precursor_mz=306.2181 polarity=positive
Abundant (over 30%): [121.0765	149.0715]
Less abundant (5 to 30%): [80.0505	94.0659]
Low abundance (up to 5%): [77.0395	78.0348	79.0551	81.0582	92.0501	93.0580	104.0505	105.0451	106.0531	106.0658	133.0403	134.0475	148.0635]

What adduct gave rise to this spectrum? [M+H]+. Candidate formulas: C17H27N3O2 (+1.6 ppm), C12H28ClN7 (+4.4 ppm), C14H31N3O2S (-9.4 ppm); 9 CHNOPSFCl formulas within 10 ppm. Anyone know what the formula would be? C17H27N3O2. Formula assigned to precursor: C17H28N3O2+. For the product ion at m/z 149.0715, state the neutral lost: C9H19NO. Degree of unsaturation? 6. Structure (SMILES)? CCCOC1CCCN(C(=O)Nc2ccc(C)nc2C)CC1. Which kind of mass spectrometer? Bruker timsTOF Pro 2. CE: 60 eV. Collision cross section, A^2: 176.4.
